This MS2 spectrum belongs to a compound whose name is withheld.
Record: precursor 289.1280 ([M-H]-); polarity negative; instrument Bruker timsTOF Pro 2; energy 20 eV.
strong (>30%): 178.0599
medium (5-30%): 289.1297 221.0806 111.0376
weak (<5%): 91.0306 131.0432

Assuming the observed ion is [M-H]-, M is 289.1280 + 1.0073 = 290.1353 Da.
The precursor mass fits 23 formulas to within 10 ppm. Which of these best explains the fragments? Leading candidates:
C12H17F3N4O -0.6 ppm, 100%
C15H16F2N4 +3.4 ppm, 94%
C9H19ClN8O -6.1 ppm, 95%
C12H20F2N4S -8.3 ppm, 100%
Both C12H17F3N4O and C12H20F2N4S account for the product ions equally. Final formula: C12H17F3N4O (-0.6 ppm, RDBE 5).
Fragment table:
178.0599 C6H7F3N3-, loss of C6H9NO
91.0306 C5H3N2-, loss of C7H13F3N2O
Solution: 3-[(1R)-1-cyclopropylethyl]-1-[1-ethyl-5-(trifluoromethyl)-1H-pyrazol-4-yl]urea (C12H17F3N4O), SMILES CCn1ncc(NC(=O)NC(C)C2CC2)c1C(F)(F)F.
Isomers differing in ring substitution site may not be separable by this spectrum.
